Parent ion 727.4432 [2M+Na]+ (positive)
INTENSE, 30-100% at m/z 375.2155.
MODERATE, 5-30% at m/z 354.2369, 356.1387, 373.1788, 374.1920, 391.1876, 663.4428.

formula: C21H28N4O
instrument: Bruker timsTOF Pro 2
collision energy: stepped 20/40 eV
